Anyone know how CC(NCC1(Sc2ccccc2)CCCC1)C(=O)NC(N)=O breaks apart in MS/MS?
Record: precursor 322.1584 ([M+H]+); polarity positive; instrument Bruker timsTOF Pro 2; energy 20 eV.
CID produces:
> 81.071 = 17 (C6H9+)
> 123.027 = 26 (C7H7S+)
> 191.090 = 100 (C12H15S+)
> 305.133 = 4 (C16H21N2O2S+)
CCS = 176.7
